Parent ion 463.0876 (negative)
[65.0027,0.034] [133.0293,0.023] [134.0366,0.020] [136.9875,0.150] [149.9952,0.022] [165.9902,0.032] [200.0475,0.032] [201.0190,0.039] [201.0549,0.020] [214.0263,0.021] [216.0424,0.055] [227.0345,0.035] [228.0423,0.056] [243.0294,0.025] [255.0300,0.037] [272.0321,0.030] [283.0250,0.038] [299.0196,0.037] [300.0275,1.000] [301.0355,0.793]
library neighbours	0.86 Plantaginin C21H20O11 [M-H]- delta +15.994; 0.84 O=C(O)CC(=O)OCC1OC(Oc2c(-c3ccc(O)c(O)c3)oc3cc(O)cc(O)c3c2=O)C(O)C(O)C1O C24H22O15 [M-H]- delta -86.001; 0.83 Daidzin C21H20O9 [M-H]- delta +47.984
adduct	[M-H]-
neutral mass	464.0955
candidate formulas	C21H20O12 (-1.3 ppm), C16H29ClO9S2 (+1.6 ppm), C18H20N6O5S2 (+2.6 ppm), C16H23ClFN6O3PS (-3.0 ppm), C25H20O7S (+4.1 ppm); 211 CHNOPSFCl formulas within 5 ppm
formula	C21H20O12
class	Flavonoids
np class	Shikimates and Phenylpropanoids / Flavonoids / Flavones
smiles	O=c1cc(-c2ccc(O)c(O)c2)oc2cc(OC3OC(CO)C(O)C(O)C3O)c(O)c(O)c12
name	6-Hydroxyluteolin 7-glucoside
instrument	Orbitrap ID-X
collision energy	NCE 60
